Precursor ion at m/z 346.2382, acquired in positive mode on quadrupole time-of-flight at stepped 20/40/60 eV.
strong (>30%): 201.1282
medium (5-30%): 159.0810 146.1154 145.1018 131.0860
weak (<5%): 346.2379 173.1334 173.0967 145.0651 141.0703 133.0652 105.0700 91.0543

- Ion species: [M+H]+
- Formula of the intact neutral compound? C21H31NO3
- Best-matching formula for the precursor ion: C21H32NO3+
- Major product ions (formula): 201.1282 C14H17O+, 173.1334 C13H17+, 173.0967 C12H13O+, 159.0810 C11H11O+, 145.1018 C11H13+, 133.0652 C9H9O+, 131.0860 C10H11+, 105.0700 C8H9+
- Any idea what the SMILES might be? OCC(CNC1CCCOc2cc3c(cc21)CCCC3)C1CCOC1
